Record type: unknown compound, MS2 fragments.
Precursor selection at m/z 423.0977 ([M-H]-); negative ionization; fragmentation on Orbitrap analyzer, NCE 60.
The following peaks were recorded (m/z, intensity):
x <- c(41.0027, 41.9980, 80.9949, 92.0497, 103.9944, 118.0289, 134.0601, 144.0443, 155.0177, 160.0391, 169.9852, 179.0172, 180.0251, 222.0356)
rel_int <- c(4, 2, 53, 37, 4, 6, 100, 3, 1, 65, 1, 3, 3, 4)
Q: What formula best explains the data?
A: C20H16F4N2O4
Q: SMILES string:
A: CC(=O)c1ccc(NC(=O)C(F)(F)C(F)(F)C(=O)Nc2ccc(C(C)=O)cc2)cc1
Q: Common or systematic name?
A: N,N'-bis(4-acetylphenyl)-2,2,3,3-tetrafluorobutanediamide
